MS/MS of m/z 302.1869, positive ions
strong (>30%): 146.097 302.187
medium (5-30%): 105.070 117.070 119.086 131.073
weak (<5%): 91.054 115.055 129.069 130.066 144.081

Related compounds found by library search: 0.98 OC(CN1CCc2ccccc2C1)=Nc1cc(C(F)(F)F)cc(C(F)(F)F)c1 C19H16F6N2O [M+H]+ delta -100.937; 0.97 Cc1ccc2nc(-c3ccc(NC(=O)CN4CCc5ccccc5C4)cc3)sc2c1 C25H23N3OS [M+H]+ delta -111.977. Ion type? [M+H]+. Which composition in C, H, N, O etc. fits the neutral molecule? C17H23N3O2. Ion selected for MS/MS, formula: C17H24N3O2+. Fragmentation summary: 146.097 C10H12N+, 144.081 C10H10N+, 131.073 C9H9N+, 130.066 C9H8N+, 119.086 C9H11+, 117.070 C9H9+, 105.070 C8H9+, 91.054 C7H7+. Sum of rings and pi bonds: 8. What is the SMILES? C(N)(=O)C1CCN(C(=O)CN2CCc3ccccc3C2)CC1. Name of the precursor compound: 1-[2-(1,2,3,4-tetrahydroisoquinolin-2-yl)acetyl]piperidine-4-carboxamide. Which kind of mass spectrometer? Bruker timsTOF Pro 2. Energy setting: stepped 20/40/60 eV. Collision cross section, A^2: 171.6.
